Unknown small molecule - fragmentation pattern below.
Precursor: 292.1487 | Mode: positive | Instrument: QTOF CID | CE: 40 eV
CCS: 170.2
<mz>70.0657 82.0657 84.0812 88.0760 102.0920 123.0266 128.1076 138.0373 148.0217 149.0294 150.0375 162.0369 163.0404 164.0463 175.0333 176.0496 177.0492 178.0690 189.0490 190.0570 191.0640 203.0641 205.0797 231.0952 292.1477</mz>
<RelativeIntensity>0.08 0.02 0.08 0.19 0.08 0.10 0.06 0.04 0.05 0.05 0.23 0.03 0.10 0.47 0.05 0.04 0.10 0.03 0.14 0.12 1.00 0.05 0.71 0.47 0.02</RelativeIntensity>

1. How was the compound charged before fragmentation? [M+H]+
2. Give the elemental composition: C15H21N3OS
3. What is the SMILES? c1ccc2sc(N3CCN(CCO)C(C)C3)nc2c1C
